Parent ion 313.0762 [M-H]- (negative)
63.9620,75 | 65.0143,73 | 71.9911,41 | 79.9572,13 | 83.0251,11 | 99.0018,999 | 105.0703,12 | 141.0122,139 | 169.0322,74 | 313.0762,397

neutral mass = 314.0837
formula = C15H14N4O2S
fragments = 141.0122 C5H5N2OS-; 99.0018 C3H3N2S-; 65.0143 C3HN2-
smiles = c1csc(NC(=O)CCCc2nc(-c3ccccc3)no2)n1
instrument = Orbitrap ID-X
collision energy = NCE 20/30/60 merged
